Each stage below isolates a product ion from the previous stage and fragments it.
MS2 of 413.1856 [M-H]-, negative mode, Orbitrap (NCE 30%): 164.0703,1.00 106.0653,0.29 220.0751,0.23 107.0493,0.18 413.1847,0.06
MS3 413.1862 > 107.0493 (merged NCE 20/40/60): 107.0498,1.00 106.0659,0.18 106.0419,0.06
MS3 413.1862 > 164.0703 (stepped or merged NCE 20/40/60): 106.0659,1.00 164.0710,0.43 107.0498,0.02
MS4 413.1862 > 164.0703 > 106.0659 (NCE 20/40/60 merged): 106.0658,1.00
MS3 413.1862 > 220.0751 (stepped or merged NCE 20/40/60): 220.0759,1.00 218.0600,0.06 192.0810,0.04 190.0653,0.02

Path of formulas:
C26H25N2O3- -(C19H18N2O2)-> C7H7O-
C26H25N2O3- -(C11H15NO2)-> C15H10NO-
- Formula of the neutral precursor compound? C26H26N2O3
- Which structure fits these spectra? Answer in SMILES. COc1ccc(C(CNC(=O)COc2ccccc2C)c2c[nH]c3ccccc23)cc1
- Chemical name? N-[2-(1H-indol-3-yl)-2-(4-methoxyphenyl)ethyl]-2-(2-methylphenoxy)acetamide
